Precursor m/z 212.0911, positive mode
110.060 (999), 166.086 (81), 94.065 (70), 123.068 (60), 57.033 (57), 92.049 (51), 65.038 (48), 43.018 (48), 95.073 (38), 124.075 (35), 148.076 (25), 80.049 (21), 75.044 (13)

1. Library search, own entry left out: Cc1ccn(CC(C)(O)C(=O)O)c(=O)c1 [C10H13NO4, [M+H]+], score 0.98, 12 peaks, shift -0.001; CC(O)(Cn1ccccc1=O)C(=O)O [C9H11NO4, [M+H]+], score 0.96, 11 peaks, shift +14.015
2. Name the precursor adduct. [M+H]+
3. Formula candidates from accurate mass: C8H15F2NOS (-2.0 ppm), C10H13NO4 (-3.0 ppm), C11H14FNS (+3.4 ppm); 4 CHNOPSFCl formulas within 5 ppm
4. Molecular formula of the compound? C10H13NO4
5. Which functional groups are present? carboxylic acid; alcohol; pyridine
6. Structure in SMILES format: Cc1cccc(=O)n1CC(C)(O)C(=O)O
7. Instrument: Orbitrap ID-X
8. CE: NCE 60
